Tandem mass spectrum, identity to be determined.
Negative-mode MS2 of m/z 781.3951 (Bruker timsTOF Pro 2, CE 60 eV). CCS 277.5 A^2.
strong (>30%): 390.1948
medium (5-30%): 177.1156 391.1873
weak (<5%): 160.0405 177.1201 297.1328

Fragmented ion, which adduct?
[2M-H]-
Empirical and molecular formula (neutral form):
C22H25N5O2
Structure, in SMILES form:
CCc1nc(C2CCN(C(=O)c3cccc(OCc4cccnc4)c3)CC2)n[nH]1
